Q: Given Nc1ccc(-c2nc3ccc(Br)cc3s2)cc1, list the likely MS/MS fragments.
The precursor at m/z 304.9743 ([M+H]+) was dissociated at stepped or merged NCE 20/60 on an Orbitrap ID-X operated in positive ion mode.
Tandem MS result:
high [>30%]:
226.056 [C13H10N2S+] 304.974 [C13H10BrN2S+]
mid [5-30%]:
105.045 108.003 199.045 209.030 [C13H7NS+] 225.049 [C13H9N2S+]
low [<5%]:
84.080 118.052 124.021
